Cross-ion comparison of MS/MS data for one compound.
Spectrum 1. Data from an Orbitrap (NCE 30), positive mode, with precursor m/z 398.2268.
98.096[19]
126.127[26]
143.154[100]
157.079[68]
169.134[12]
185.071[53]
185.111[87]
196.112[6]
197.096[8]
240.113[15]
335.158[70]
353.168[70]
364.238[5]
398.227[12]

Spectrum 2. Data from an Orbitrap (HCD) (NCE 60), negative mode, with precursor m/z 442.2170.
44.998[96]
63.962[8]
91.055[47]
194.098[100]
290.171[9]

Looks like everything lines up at 397.2195 from 398.2268 as [M+H]+; 397.2188 from 442.2170 as [M+HCOO]- neutral.
formula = C23H31N3OS
fragments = from the [M+HCOO]- precursor, 290.171 C16H24N3S-; 194.098 C14H12N-; 91.055 C7H7-
smiles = CN(C)C1CCCCC1NC(=S)NC(c1ccccc1)C(O)c1ccccc1
